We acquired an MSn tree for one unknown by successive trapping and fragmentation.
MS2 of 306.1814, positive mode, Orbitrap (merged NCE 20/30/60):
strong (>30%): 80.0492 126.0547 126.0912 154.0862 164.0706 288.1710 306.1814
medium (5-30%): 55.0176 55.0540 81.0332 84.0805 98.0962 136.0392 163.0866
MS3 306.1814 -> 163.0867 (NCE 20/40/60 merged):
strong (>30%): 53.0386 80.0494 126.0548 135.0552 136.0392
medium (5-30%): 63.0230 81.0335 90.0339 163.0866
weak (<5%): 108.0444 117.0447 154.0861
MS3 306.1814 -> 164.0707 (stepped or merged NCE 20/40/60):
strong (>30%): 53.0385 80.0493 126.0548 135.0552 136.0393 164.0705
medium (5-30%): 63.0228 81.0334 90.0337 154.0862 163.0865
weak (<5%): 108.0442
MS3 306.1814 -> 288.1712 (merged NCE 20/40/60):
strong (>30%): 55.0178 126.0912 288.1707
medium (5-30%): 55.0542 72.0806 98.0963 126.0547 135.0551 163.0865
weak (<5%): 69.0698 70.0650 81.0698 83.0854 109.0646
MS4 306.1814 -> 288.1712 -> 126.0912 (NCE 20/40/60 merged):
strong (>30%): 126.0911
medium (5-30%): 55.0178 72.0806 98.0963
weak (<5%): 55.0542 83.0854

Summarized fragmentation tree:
C16H24N3O3+ -(C7H13NO2)-> C9H11N2O+
C16H24N3O3+ -(C7H14N2O)-> C9H10NO2+
C16H24N3O3+ -(H2O)-> C16H22N3O2+ -(C9H10N2O)-> C7H12NO+
{"adduct": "[M+H]+", "formula": "C16H23N3O3", "smiles": "CCOc1cccc(CC(=O)NC2CCC(=O)NC2(C)C)n1"}
